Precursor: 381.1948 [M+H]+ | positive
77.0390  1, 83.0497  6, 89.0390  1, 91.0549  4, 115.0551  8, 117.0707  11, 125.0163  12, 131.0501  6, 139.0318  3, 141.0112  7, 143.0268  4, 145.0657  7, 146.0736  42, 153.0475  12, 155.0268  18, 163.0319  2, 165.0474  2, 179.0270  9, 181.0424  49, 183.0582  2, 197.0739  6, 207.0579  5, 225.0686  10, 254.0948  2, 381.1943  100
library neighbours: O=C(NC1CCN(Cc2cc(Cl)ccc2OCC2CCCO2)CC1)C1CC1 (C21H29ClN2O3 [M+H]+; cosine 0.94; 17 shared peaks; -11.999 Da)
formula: C20H29ClN2O3
diagnostic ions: 125.0163 = chlorobenzyl
groups: amide; secondary amine; benzene ring; aryl chloride
smiles: O=C(CNCc1cc(Cl)ccc1OCC1CCCO1)NC1CCCCC1
instrument: Bruker timsTOF Pro 2
collision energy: 20/40/60 eV combined
ccs: 198.9
